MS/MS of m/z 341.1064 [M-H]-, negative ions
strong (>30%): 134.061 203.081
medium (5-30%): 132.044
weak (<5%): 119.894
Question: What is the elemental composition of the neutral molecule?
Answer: C19H19ClN2O2
Question: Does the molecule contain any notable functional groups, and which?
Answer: amide; benzene ring; pyridine; aryl chloride
Question: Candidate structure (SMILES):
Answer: c1cc(C2CC(NC(=O)c3cc(C4CC4)[nH]c(=O)c3)C2)ccc1Cl
Question: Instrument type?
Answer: Bruker timsTOF Pro 2
Question: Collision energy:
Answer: 40 eV
Question: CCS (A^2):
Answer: 214.3
